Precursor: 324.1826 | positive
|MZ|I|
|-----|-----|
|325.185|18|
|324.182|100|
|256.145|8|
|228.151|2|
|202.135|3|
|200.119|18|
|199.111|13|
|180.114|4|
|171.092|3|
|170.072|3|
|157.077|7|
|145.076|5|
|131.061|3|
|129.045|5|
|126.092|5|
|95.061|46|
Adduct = [M+H]+
Candidate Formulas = C18H21N5O (+2.2 ppm), C14H29NO5S (-4.1 ppm), C16H31Cl2NO (-9.1 ppm); 22 CHNOPSFCl formulas within 10 ppm
Formula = C18H21N5O
Precursor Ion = C18H22N5O+
Groups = amide; aniline nitrogen; nitrile; benzene ring; pyrazole
Smiles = CC(C(=O)N1CCCN(c2ccc(C#N)cc2)CC1)n1cccn1
Instrument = Bruker timsTOF Pro 2
Collision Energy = 20/40/60 eV combined
Ccs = 168.4
